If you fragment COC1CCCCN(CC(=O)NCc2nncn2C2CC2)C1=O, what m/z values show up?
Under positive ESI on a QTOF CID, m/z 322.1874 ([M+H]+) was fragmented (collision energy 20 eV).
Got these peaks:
[322.1882,41] = C15H24N5O3+; [272.1514,6] = C14H18N5O+; [184.0977,100] = C9H14NO3+; [156.1027,25] = C8H14NO2+; [139.0987,12] = C6H11N4+; [128.1076,11] = C7H14NO+; [98.0968,2] = C6H12N+
